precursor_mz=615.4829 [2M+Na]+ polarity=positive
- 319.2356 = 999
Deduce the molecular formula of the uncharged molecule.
C17H32N2O2
Top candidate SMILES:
CC(C)CC1(CNC(=O)N(C)CC2CC(O)C2)CCCC1
Which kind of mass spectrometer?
Bruker timsTOF Pro 2
Which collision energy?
60 eV
Collision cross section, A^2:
255.4
